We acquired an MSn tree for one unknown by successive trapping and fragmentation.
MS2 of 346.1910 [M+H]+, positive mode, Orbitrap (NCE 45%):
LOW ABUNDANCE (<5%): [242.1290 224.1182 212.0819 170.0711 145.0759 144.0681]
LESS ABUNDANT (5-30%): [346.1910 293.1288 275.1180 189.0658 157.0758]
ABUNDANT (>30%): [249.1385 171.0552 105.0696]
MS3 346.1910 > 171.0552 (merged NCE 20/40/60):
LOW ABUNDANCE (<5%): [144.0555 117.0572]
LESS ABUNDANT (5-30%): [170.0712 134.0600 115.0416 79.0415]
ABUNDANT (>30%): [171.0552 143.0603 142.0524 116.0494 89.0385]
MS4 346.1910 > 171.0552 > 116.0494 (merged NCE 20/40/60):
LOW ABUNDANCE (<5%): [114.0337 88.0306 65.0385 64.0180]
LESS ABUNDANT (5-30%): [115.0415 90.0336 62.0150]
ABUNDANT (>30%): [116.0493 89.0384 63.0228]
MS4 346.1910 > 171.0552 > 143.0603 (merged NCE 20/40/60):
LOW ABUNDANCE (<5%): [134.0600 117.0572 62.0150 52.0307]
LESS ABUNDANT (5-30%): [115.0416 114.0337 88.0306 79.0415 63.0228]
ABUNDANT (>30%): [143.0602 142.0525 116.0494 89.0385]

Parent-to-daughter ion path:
C22H24N3O+ -(C12H17N)-> C10H7N2O+ -(C2HNO)-> C8H6N+
C22H24N3O+ -(C12H17N)-> C10H7N2O+ -(CO)-> C9H7N2+
{"formula": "C22H23N3O", "smiles": "Cc1ccccc1Cn1cc(-c2ccncc2)cc1C(=O)NCC1CC1", "name": "N-(CYCLOPROPYLMETHYL)-1-[(2-METHYLPHENYL)METHYL]-4-(PYRIDIN-4-YL)-1H-PYRROLE-2-CARBOXAMIDE"}
